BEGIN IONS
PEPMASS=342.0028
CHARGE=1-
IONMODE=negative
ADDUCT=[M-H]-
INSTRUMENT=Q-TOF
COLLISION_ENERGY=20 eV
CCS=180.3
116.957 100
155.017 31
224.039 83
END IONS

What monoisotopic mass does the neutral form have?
343.0104
Composition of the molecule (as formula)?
C14H14ClNO3S2
Fragment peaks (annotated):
224.039 C10H10NO3S-; 155.017 C7H7O2S-; 116.957 C4H2ClS-
Which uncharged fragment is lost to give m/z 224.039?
C4H3ClS
SMILES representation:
CC(NC(=O)c1sccc1Cl)c1ccc(S(C)(=O)=O)cc1
